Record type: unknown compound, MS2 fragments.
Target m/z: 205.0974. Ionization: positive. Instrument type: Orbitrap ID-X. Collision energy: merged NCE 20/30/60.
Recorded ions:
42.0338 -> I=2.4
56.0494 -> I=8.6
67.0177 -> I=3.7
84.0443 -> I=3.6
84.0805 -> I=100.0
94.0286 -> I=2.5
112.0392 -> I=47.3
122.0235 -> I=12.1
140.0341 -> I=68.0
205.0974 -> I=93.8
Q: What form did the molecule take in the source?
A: [M+H]+
Q: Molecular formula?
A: C11H12N2O2
Q: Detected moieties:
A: lactam; pyridine; pyrrolidine
Q: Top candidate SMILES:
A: n1cccc2c1OCC1CCCN1C2=O
